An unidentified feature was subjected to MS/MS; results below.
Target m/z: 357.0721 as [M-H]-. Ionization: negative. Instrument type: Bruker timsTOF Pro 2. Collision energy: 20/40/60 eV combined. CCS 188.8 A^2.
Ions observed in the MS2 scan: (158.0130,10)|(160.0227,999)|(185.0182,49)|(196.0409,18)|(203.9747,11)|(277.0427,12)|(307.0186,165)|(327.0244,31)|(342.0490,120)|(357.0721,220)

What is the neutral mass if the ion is [M-H]-? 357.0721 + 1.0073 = 358.0794 Da.
Accurate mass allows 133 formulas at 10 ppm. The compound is C18H15FN2O3S (+1.8 ppm, 12 rings plus double bonds).
Which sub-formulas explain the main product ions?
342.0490 C17H11FN2O3S-, loss of a methyl radical (CH3)
327.0244 C16H8FN2O3S-, loss of C2H6
307.0186 C16H7N2O3S-, loss of C2H7F
185.0182 C10H5N2S-, loss of C8H9FO3
160.0227 C9H6NS-, loss of C9H8FNO3
Give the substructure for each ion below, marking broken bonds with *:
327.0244 *Oc1cc(F)c(NC(=O)c2cnc(-c3ccccc3)s2)cc1O*
160.0227 *c1cnc(-c2ccccc2)s1
The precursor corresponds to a C18H15FN2O3S species with structure COc1cc(F)c(NC(=O)c2cnc(-c3ccccc3)s2)cc1OC.
